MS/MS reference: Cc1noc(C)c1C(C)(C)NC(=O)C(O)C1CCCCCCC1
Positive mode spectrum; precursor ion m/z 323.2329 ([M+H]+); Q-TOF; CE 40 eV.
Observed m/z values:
| m/z | rel. int. | ion |
|---|---|---|
| 79.055 | 52 | C6H7+ |
| 80.050 | 58 | C5H6N+ |
| 81.058 | 47 | C5H7N+ |
| 81.070 | 71 | C6H9+ |
| 91.055 | 36 |  |
| 95.074 | 34 | C6H9N+ |
| 96.082 | 835 | C6H10N+ |
| 97.066 | 42 | C6H9O+ |
| 109.103 | 36 | C8H13+ |
| 110.097 | 41 | C7H12N+ |
| 138.092 | 999 | C8H12NO+ |
| 168.140 | 45 | C10H18NO+ |
